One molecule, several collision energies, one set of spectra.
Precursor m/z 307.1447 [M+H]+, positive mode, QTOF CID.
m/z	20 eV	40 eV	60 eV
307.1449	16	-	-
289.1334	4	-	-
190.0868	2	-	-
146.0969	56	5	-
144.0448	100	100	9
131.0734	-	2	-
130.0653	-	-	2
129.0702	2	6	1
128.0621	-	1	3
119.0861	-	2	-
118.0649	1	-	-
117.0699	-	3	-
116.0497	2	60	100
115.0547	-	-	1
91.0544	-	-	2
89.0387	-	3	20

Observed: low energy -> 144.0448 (C9H6NO+) base peak; high energy -> 116.0497 (C8H6N+) base peak.
FRAGMENTS	146.0969 C10H12N+, 144.0448 C9H6NO+, 116.0497 C8H6N+, 89.0387 C7H5+
FORMULA	C19H18N2O2
SMILES	O=C(c1cccc2cc[nH]c12)N1CCc2ccccc2C1CO
